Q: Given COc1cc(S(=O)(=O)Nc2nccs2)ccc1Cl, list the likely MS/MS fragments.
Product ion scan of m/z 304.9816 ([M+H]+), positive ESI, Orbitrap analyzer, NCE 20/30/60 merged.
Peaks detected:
abundant: m/z 100.0087 [C3H4N2S+], 204.9720 [C7H6ClO3S+], 304.9815 [C10H10ClN2O3S2+]
less abundant: m/z 77.0382 [C6H5+], 95.0488, 105.0444, 107.0123, 113.0149 [C6H6Cl+], 125.9863 [C6H3ClO+], 129.0098 [C6H6ClO+], 139.0055, 157.0048, 159.0204, 169.0161, 188.9770 [C7H6ClO2S+]
low abundance: m/z 57.9869
